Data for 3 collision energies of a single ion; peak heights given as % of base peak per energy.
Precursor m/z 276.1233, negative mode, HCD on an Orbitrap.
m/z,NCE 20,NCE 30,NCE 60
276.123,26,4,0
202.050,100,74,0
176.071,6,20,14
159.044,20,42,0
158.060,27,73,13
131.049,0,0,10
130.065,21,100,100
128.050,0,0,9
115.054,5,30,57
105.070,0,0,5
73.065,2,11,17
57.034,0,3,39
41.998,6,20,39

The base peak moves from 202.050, C11H8NO3-, at the lowest energy to 130.065, C9H8N-, at the highest.
adduct: [M-H]-
fragments: 202.050 C11H8NO3-; 176.071 C10H10NO2-; 159.044 C10H7O2-; 158.060 C10H8NO-; 130.065 C9H8N-; 115.054 C9H7-; 73.065 C4H9O-; 57.034 C3H5O-
formula: C15H19NO4
name: Boc-D-Tic-OH
smiles: CC(C)(C)OC(=O)N1Cc2ccccc2CC1C(=O)O
